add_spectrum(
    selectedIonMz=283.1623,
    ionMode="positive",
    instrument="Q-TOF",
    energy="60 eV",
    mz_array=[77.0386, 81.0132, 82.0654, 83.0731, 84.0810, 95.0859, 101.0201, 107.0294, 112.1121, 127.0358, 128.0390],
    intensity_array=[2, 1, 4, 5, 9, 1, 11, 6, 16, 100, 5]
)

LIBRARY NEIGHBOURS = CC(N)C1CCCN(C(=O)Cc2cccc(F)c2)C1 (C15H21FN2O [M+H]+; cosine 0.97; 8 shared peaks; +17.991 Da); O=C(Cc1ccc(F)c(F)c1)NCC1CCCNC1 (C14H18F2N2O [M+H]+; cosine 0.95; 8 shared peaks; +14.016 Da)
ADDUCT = [M+H]+
FORMULA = C15H20F2N2O
DIAGNOSTIC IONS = 84.0810 = tetrahydropyridinium (piperidine type)
RDBE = 6
SMILES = CC(N)C1CCCN(C(=O)Cc2ccc(F)c(F)c2)C1
